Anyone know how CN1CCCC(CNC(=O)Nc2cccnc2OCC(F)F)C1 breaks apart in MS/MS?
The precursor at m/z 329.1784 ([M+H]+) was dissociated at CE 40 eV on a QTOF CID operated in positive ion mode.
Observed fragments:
ProductMz int       ion
84.0814   4         C5H10N+
98.0968   5         C6H12N+
110.0482  15
110.0968  21        C7H12N+
112.1124  95        C7H14N+
129.1391  32        C7H17N2+
136.0273  8         C6H4N2O2+
137.0350  6         C6H5N2O2+
155.1182  100       C8H15N2O+
175.0681  11        C7H9F2N2O+
181.0415  6         C8H6FN2O2+
201.0476  36        C8H7F2N2O2+
CCS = 170.2
